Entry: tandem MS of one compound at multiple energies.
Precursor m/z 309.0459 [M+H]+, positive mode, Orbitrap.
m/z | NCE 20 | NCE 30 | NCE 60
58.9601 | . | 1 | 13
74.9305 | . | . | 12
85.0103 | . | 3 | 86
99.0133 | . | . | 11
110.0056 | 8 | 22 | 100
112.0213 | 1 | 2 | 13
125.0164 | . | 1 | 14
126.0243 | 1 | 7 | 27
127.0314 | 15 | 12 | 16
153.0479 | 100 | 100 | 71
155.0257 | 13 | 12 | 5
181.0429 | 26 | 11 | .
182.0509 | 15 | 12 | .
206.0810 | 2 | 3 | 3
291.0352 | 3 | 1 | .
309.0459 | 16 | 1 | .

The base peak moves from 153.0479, C7H9N2S+, at the lowest energy to 110.0056, C5H4NS+, at the highest.
FRAGMENTS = 182.0509 C8H10N2OS+; 181.0429 C8H9N2OS+; 155.0257 C8H8ClO+; 153.0479 C7H9N2S+; 126.0243 C5H6N2S+; 125.0164 C5H5N2S+; 112.0213 C5H6NS+; 110.0056 C5H4NS+
FORMULA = C14H13ClN2O2S
SMILES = CC(Oc1ccc(Cl)cc1)C(=O)NN=Cc1ccsc1
